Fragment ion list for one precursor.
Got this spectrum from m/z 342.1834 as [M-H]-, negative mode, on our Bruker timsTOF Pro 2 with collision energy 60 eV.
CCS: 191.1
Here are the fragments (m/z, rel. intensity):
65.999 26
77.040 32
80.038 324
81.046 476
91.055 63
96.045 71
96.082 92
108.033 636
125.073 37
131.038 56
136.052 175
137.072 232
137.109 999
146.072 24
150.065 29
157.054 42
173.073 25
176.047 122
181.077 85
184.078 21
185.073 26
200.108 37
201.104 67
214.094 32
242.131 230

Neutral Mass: 343.1896
Precursor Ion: C19H24N3O3-
Fragments: 137.109 C8H13N2-, 108.033 C5H4N2O-, 81.046 C4H5N2-
Formula: C19H25N3O3
Rdbe: 9
Groups: carboxylic acid; amide; benzene ring; pyrazole
Smiles: c1ccccc1CN(C(=O)c1cn(C(C)(C)C)nc1C)C(C)C(=O)O
